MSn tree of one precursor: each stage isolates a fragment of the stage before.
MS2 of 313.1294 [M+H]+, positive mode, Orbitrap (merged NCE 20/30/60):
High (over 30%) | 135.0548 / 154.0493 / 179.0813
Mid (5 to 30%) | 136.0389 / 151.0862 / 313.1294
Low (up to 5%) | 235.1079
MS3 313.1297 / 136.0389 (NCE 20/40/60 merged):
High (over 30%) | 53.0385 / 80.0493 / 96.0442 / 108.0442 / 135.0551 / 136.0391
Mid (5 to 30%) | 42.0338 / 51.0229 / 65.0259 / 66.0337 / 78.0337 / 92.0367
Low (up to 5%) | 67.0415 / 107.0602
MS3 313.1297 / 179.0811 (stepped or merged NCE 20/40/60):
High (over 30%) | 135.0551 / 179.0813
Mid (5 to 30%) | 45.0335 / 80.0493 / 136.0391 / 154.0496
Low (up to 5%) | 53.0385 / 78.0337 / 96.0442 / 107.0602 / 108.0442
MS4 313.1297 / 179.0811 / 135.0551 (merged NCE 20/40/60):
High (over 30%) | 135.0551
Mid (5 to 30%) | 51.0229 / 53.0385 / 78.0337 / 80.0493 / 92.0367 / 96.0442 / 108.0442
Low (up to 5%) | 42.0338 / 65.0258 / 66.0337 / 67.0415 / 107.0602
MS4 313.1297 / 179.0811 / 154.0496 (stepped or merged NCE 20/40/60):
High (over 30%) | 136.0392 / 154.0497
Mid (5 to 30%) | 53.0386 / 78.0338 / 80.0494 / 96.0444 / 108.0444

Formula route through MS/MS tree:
C16H17N4O3+, minus C9H11N3O gives C7H6NO2+
C16H17N4O3+, minus C7H6N2O gives C9H11N2O2+, minus C2H4O gives C7H7N2O+
{"formula": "C16H16N4O3", "smiles": "c1(-c2ccco2)cnn(CCNC(=O)c2cccn(C)c2=O)c1"}
